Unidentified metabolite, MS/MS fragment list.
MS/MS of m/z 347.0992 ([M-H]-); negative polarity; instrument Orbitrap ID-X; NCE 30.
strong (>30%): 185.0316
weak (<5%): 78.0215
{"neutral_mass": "348.1059", "precursor_ion": "C14H10F3N8-", "formula": "C14H11F3N8", "rdbe": "12", "groups": "benzene ring; imidazole; trifluoromethyl", "smiles": "FC(F)(F)c1nc2ccccc2n1CCNc1ccc2nnnn2n1"}
